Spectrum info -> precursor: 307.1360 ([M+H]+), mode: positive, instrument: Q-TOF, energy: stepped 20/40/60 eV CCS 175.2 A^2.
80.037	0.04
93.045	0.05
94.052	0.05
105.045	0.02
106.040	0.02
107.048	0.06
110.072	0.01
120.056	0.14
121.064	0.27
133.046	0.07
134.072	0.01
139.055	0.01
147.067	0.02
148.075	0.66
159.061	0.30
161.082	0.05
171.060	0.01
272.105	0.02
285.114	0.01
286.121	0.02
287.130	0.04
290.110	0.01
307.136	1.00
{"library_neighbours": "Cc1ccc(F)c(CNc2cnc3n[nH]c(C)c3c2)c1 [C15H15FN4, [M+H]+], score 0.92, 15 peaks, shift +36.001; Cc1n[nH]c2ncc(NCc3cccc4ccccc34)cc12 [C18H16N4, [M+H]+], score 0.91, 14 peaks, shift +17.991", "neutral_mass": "306.1281", "candidate_formulas": "C17H22O3S (-0.8 ppm), C11H21F3O6 (-1.0 ppm), C18H15FN4 (+2.1 ppm), C14H23FO4S (-4.5 ppm); 36 CHNOPSFCl formulas within 10 ppm", "formula": "C18H15FN4", "neutral_losses": "FH (hydrogen fluoride) to 287.130", "name": "N-[(4-fluoronaphthalen-1-yl)methyl]-3-methyl-1H-pyrazolo[3,4-b]pyridin-5-amine", "smiles": "Cc1n[nH]c2ncc(NCc3ccc(F)c4ccccc34)cc12"}
